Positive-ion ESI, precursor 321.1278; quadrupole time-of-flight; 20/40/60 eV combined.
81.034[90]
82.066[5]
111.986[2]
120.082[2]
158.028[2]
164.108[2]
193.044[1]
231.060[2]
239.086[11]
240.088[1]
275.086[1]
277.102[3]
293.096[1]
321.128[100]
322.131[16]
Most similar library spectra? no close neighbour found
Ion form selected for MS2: [M+H]+
Candidate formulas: C14H25O4PS (-1.9 ppm), C16H20N2O3S (+3.3 ppm), C14H22F2N2S2 (+4.0 ppm); 56 CHNOPSFCl formulas within 10 ppm
Chemical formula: C16H20N2O3S
What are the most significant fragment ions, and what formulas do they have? 239.086 C11H15N2O2S+, 82.066 C5H8N+, 81.034 C5H5O+
2D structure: CCOC(=O)c1csc(C2CCN(Cc3ccco3)CC2)n1
